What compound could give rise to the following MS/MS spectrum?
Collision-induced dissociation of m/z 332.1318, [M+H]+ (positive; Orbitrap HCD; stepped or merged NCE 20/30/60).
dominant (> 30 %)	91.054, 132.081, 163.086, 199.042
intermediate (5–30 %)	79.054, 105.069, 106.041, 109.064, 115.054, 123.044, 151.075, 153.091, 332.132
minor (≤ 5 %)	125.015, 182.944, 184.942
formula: C18H21NO3S
groups: sulfonamide, benzene ring
smiles: CCOc1ccc(S(=O)(=O)N2CCc3ccccc3C2)cc1C
